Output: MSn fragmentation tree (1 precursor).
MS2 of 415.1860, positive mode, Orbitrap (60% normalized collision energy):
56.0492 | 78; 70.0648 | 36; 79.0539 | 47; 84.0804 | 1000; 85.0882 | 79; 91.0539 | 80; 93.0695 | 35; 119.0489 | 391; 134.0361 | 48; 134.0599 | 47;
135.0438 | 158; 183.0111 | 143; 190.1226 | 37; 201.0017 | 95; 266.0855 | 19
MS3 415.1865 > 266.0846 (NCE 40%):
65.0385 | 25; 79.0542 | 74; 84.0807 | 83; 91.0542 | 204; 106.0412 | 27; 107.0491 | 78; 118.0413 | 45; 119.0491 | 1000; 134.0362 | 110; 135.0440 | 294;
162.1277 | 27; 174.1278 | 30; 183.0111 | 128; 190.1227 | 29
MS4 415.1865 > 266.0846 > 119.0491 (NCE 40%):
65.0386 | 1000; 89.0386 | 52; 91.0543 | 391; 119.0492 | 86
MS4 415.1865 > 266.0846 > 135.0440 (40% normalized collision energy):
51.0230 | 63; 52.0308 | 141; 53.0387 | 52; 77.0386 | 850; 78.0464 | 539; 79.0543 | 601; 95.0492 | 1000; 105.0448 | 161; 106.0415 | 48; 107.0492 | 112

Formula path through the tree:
C20H29F2N2O3S+ -(C7H13F2N)-> C13H16NO3S+ -(C5H9NO2S)-> C8H7O+
{"adduct": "[M+H]+", "formula": "C20H28F2N2O3S", "smiles": "Cc1ccc(S(=O)(=O)N2CCCCC2)cc1C(=O)NCC1CCC(F)(F)CC1"}
